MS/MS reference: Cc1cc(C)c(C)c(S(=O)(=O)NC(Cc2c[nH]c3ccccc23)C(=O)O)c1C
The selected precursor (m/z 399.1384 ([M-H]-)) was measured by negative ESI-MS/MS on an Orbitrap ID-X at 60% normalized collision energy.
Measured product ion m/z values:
- High, 30-100%: 63.9617 [O2S-]
- Mid, 5-30%: 133.1012 [C10H13-]	142.0651 [C10H8N-]	197.0629 [C10H13O2S-]
- Low, 0-5%: 78.9725 [HNO2S-]	212.0736 [C10H14NO2S-]
